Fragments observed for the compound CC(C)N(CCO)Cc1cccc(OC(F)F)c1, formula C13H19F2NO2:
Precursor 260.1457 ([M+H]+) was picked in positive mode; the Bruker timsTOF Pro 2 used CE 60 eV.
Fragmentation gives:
peak_mz    RA         assignment
================================
77.0390    53         C6H5+
79.0546    20         C6H7+
83.0295    61
89.0389    7          C7H5+
107.0496   100        C7H7O+
109.0452   63         C7H6F+
157.0457   12         C8H7F2O+
CCS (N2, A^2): 154.7
